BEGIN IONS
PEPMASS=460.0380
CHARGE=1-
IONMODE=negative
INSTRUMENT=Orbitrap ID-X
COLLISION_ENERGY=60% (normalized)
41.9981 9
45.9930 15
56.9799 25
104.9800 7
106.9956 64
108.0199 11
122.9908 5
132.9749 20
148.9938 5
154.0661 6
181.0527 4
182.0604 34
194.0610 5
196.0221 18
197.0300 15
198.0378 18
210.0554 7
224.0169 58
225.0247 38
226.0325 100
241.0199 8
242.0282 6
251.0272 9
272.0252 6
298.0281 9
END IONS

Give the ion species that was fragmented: [M-H]-. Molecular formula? C18H15N5O6S2. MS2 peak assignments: 132.9749 C7HOS-; 106.9956 C6H3S-; 45.9930 NO2-. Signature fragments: 41.9981 = cyanate. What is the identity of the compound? Necrosulfonamide. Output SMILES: COc1nccnc1NS(=O)(=O)c1ccc(NC(=O)C=Cc2ccc([N+](=O)[O-])s2)cc1.
